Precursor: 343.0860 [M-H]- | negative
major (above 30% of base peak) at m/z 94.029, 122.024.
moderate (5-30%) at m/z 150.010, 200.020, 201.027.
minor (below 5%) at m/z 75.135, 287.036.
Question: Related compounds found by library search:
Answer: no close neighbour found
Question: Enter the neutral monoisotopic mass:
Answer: 344.0928
Question: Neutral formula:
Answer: C18H17ClN2O3
Question: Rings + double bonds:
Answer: 11
Question: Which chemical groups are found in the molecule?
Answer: amide, methoxy, benzene ring, indole, aryl chloride
Question: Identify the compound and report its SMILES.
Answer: CCOc1ccc(NC(=O)c2cc3ccc(Cl)cc3[nH]2)cc1OC
Question: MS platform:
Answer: Bruker timsTOF Pro 2
Question: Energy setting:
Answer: 60 eV
Question: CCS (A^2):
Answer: 194.9
